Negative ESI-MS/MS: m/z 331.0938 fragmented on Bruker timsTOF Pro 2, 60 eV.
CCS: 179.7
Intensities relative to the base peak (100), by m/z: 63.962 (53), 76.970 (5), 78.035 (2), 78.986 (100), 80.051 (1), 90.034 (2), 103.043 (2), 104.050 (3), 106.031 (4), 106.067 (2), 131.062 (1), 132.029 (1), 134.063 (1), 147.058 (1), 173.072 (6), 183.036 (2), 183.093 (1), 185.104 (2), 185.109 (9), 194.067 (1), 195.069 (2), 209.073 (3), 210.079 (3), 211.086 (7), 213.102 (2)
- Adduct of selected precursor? [M-H]-
- Parent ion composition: C14H17F2N2O3S-
- Which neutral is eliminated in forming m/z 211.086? CH6F2O2S
- Formula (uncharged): C14H18F2N2O3S
- Unsaturation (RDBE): 6
- SMILES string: Cc1ccc(C(=O)NCC2CC(F)(F)C2)cc1NS(C)(=O)=O
